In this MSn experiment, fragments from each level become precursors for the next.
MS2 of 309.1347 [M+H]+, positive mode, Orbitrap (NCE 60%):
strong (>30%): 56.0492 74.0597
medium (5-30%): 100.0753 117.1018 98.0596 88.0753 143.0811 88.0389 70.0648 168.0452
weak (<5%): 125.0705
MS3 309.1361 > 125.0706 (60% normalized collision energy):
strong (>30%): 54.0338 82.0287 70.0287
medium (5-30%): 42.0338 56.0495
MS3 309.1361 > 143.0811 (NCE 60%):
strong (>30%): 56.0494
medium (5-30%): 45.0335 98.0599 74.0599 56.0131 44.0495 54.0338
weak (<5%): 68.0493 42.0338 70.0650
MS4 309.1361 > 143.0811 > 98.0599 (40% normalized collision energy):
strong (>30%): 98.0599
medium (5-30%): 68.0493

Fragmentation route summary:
C14H18FN4O3+ -(C8H9FN2O2)-> C6H9N2O+
C14H18FN4O3+ -(C8H7FN2O)-> C6H11N2O2+ -(CH3NO)-> C5H8NO+
- Formula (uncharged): C14H17FN4O3
- Structure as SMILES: NCC1CN(C(=O)NCc2noc3ccc(F)cc23)CCO1
